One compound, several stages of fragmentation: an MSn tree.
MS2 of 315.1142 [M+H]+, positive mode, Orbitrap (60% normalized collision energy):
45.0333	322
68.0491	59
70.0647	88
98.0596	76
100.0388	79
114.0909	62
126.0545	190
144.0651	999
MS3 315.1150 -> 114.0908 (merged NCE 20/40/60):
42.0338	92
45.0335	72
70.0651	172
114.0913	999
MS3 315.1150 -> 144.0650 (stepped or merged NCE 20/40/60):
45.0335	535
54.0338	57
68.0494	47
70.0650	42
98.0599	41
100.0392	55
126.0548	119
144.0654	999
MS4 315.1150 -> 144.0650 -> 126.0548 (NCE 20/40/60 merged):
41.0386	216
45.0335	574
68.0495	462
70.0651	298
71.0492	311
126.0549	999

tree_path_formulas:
C14H17F2N2O4+ -(C8H5F2NO3)-> C6H12NO+
C14H17F2N2O4+ -(C8H7F2NO)-> C6H10NO3+ -(H2O)-> C6H8NO2+
formula: C14H16F2N2O4
smiles: O=C(CC(C(=O)O)N1CCOCC1)Nc1ccc(F)cc1F
